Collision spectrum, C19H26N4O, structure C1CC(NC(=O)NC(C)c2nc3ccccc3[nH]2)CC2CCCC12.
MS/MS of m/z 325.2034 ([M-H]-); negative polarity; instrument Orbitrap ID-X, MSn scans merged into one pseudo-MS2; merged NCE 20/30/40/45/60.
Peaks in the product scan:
1) 41.0144 <11> "CHN2-"
2) 117.0459 <92> "C7H5N2-"
3) 119.0503 <2> "C8H7O-"
4) 141.0459 <3> "C9H5N2-"
5) 143.0615 <31> "C9H7N2-"
6) 144.0693 <4> "C9H8N2-"
7) 160.0881 <100> "C9H10N3-"
